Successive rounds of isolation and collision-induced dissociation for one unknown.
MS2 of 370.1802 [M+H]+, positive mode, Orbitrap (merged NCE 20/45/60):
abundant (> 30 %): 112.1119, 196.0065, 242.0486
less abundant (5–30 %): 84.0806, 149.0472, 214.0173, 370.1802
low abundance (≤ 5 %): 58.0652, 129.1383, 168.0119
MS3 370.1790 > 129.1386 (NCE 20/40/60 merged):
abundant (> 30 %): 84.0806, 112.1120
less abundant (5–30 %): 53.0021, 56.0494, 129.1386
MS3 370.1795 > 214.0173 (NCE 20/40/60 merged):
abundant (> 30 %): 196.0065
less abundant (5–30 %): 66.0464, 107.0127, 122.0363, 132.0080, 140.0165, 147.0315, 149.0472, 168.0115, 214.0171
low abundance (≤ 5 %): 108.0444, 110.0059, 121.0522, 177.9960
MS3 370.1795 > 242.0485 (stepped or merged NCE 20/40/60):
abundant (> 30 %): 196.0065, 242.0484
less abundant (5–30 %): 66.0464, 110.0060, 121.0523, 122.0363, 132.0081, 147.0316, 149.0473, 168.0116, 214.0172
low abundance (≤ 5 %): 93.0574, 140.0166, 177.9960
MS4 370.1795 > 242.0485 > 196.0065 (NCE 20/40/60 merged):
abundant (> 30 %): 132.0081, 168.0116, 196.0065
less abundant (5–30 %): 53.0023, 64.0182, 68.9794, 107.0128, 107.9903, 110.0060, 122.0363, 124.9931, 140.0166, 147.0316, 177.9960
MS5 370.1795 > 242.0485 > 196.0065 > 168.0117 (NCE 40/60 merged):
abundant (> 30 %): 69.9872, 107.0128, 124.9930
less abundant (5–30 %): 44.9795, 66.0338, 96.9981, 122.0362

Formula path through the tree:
C17H28N3O4S+ -(C10H11NO4S)-> C7H17N2+
C17H28N3O4S+ -(C9H20N2)-> C8H8NO4S+
C17H28N3O4S+ -(C7H16N2)-> C10H12NO4S+ -(C2H6O)-> C8H6NO3S+ -(CO)-> C7H6NO2S+
Give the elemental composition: C17H27N3O4S. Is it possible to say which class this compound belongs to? Benzenoids > Benzene and substituted derivatives > Benzoic acids and derivatives. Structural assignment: CCN1CCCC1CNC(=O)c1cc(S(=O)(=O)CC)c(N)cc1OC. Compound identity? amisulpride.
